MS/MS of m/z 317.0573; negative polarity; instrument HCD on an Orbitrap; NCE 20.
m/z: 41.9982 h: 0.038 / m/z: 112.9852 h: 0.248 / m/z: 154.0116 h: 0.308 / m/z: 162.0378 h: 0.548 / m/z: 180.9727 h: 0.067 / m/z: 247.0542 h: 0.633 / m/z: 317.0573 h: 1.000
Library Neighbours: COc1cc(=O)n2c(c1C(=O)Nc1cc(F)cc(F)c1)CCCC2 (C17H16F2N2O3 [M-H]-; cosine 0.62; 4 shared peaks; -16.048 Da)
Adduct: [M-H]-
Formula: C13H13F3N2O2S
Fragments: 247.0542 C12H11N2O2S-; 162.0378 C9H8NS-; 154.0116 C4H3F3NO2-
Diagnostic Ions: 41.9982 = cyanate
Rdbe: 7
Groups: amide; alcohol; thiophene; trifluoromethyl
Smiles: Cc1ccc(-c2c[nH]cc2C(=O)NCC(O)C(F)(F)F)s1
